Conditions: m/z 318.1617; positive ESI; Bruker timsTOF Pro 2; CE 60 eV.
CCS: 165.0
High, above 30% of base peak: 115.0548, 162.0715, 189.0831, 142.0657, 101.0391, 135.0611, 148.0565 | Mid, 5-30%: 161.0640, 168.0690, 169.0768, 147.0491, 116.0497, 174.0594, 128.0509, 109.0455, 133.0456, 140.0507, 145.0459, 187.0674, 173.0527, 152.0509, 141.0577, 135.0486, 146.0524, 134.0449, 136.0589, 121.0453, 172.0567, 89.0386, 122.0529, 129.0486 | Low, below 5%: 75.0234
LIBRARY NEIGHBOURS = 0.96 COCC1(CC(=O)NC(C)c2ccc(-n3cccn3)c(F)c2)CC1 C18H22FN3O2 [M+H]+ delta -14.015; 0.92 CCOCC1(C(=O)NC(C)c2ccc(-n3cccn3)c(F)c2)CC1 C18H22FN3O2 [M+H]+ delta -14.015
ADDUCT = [M+H]+
CANDIDATE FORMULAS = C17H20FN3O2 (+1.5 ppm), C10H25F2N5S2 (+7.8 ppm), C13H16FN9 (+9.9 ppm); 30 CHNOPSFCl formulas within 10 ppm
FORMULA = C17H20FN3O2
SMILES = c1(F)cc(C(C)NC(=O)C2CC(C)(O)C2)ccc1-n1cccn1
